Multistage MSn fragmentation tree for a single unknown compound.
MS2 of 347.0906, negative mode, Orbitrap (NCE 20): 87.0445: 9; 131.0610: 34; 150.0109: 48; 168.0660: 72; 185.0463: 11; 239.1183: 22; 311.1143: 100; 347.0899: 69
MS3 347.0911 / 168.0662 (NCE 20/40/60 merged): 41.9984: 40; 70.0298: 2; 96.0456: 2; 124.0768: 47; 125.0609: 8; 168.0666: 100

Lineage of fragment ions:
C16H16ClN4O3-, minus C8H6ClN3 gives C8H10NO3-
{"adduct": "[M-H]-", "formula": "C16H17ClN4O3", "smiles": "O=C(NC1CCC(C(=O)O)CC1)c1cnnn1-c1ccccc1Cl"}
